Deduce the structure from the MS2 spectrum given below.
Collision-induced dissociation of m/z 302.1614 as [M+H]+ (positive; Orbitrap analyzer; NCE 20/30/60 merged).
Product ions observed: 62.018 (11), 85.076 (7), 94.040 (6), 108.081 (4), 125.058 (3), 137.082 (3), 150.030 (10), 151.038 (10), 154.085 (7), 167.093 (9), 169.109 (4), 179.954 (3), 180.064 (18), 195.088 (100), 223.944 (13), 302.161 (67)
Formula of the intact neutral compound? C15H19N5O2. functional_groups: methoxy, aniline nitrogen, urea, benzene ring, pyrimidine. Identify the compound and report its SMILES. COc1ncc(NC(=O)Nc2cccc(C)c2)c(N(C)C)n1.
